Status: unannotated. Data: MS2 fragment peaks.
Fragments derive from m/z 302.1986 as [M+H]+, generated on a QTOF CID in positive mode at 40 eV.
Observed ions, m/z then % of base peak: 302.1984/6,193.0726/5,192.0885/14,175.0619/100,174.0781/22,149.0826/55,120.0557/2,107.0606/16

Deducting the [M+H]+ adduct from the precursor gives 302.1986 - 1.0073 = 301.1913 Da.
Formula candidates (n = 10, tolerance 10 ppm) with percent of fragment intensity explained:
C13H24FN5O2 -0.3 ppm, 7%
C14H28N3O2P -2.0 ppm, 7%
C8H25ClFN9 +2.6 ppm, 47%
C16H23N5O +3.5 ppm, 98%
Formula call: C16H23N5O | +3.5 ppm | RDBE 8
Fragment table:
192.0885 C8H10N5O+, loss of C8H14
175.0619 C8H7N4O+, loss of C8H17N
174.0781 C8H8N5+, loss of C8H16O
149.0826 C7H9N4+, loss of C9H15NO
Matched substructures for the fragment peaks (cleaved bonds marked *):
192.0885 *NC(=O)c1nc2nc(C)cc(C)n2n1
175.0619 *C(=O)c1nc2nc(C)cc(C)n2n1
149.0826 *c1nc2nc(C)cc(C)n2n1
Annotation: Cc1cc(C)n2nc(C(=O)NCCCC3CCCC3)nc2n1, C16H23N5O
